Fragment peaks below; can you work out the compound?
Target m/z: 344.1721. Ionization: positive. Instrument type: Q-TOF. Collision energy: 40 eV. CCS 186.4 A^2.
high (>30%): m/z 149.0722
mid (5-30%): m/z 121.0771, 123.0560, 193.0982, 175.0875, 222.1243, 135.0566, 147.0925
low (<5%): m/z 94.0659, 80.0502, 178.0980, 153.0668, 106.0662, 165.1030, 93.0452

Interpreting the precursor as [M+H]+ gives M = 344.1721 - 1.0073, i.e. 343.1648 Da.
Mass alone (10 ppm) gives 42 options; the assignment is C17H21N5O3, error +1.1 ppm, RDBE 10.
The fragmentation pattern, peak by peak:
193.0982 C10H13N2O2+, loss of C7H9N3O
175.0875 C10H11N2O+, loss of C7H11N3O2
149.0722 C8H9N2O+, loss of C9H13N3O2
123.0560 C6H7N2O+, loss of C11H15N3O2
121.0771 C7H9N2+, loss of C10H13N3O3
Annotation: CC1Cc2c(nn(C)c2C(=O)N2CC(c3nccc(O)n3)C2)C(C)O1, C17H21N5O3
